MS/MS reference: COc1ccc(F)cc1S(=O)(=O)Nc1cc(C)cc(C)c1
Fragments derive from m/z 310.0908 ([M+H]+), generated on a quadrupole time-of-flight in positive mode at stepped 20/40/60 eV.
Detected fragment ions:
strong: m/z 121.0889 [C8H11N+]
medium: m/z 136.0762 / 120.0812 [C8H10N+] / 106.0654 [C7H8N+]
weak: m/z 184.0438 / 108.0811 [C7H10N+] / 91.0545 [C7H7+] / 77.0387 [C6H5+]
CCS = 164.5
